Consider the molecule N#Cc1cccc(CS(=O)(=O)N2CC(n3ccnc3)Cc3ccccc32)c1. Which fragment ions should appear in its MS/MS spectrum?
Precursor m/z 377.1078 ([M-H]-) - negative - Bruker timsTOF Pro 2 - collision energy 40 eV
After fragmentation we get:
strong (>30%): 102.0353 116.0501
medium (5-30%): 67.0311 115.0422 131.0376 146.0247 179.0052
weak (<5%): 177.9956 245.1072
